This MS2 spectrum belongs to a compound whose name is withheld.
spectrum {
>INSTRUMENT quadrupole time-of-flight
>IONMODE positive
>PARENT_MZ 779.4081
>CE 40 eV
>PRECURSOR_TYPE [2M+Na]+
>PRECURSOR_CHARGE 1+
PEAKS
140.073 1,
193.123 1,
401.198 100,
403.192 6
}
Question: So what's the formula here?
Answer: C19H30N4O2S
Question: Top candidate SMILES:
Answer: Cc1nc(C)c(C(C)NC(=O)C2CCCN2C(=O)NC2CCCCC2)s1
